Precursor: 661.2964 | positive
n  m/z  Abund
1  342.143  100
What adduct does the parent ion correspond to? [2M+Na]+
Provide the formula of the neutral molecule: C16H21N3O4
Major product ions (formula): 342.143 C16H21N3NaO4+
Instrument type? Bruker timsTOF Pro 2
Which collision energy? 20 eV
CCS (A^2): 249.0
